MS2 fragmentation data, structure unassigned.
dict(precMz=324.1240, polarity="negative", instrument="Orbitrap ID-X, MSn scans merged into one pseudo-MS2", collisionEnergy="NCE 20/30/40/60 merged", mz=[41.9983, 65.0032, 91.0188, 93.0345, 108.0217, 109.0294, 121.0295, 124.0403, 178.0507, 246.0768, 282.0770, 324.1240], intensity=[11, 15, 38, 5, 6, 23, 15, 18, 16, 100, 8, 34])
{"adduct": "[M-H]-", "neutral_mass": "325.1314", "precursor_ion": "C19H18NO4-", "fragments": "282.0770 C16H12NO4-; 246.0768 C13H12NO4-; 178.0507 C9H8NO3-; 124.0403 C6H6NO2-; 121.0295 C7H5O2-; 109.0294 C6H5O2-; 91.0188 C6H3O-; 41.9983 CNO-", "neutral_losses": "C6H6 (benzene) to 246.0768", "diagnostic_ions": "41.9983 = cyanate", "formula": "C19H19NO4", "rdbe": "11", "groups": "amide, alcohol, benzene ring", "smiles": "O=C(NCC(O)(c1ccccc1)C1CC1)c1ccc2c(c1)OCO2"}
